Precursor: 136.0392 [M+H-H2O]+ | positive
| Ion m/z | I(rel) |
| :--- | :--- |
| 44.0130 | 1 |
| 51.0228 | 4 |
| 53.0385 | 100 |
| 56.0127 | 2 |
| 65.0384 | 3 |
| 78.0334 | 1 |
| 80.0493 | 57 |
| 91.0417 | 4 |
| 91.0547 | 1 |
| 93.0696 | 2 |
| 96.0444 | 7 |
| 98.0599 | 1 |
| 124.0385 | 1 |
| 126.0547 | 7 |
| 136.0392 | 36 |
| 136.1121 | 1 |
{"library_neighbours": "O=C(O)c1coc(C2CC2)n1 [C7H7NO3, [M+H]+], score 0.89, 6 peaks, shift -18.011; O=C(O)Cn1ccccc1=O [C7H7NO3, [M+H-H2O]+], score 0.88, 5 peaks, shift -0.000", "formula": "C7H7NO3", "precursor_ion": "C7H6NO2+", "smiles": "Cc1cc[nH]c(=O)c1C(=O)O", "instrument": "Orbitrap ID-X", "collision_energy": "NCE 20/45/60 merged"}
